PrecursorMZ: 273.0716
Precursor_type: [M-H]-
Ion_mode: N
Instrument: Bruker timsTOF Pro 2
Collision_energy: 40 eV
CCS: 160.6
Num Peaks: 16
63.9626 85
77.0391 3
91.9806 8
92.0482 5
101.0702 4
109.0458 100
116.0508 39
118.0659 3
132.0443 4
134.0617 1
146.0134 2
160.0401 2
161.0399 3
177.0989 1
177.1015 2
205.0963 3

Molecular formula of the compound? C11H15FN2O3S
What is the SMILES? CCNC(=O)CNS(=O)(=O)Cc1ccccc1F
Which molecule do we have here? N-ethyl-2-[(2-fluorophenyl)methanesulfonamido]acetamide
